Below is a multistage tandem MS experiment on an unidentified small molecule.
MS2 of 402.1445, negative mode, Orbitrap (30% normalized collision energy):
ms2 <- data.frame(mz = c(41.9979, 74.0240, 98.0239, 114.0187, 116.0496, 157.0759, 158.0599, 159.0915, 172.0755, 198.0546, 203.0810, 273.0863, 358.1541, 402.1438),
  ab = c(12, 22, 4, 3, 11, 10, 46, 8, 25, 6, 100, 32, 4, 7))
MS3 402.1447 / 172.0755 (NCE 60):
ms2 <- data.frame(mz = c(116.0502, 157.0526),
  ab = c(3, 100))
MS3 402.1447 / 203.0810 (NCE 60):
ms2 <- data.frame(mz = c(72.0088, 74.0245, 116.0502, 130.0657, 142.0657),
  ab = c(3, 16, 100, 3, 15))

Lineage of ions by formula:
C23H20N3O4-, minus C12H10N2O3 gives C11H10NO-
C23H20N3O4-, minus C12H9NO2 gives C11H11N2O2-
Ionization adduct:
[M-H]-
Elemental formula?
C23H21N3O4
Propose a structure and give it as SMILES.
Cc1cc(=O)n(CC(=O)NC(Cc2c[nH]c3ccccc23)C(=O)O)c2ccccc12
